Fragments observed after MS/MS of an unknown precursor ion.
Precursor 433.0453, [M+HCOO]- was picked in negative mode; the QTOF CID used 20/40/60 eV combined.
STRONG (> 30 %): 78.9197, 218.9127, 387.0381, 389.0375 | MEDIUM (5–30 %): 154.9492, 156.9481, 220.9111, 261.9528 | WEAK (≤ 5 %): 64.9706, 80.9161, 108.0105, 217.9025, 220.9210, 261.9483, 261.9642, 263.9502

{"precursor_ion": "C16H22BrN2O5S-", "formula": "C15H21BrN2O3S", "rdbe": "6", "smiles": "CN(C)S(=O)(=O)c1cc(C(=O)NC2CCCCC2)ccc1Br", "name": "4-bromo-N-cyclohexyl-3-(dimethylsulfamoyl)benzamide"}
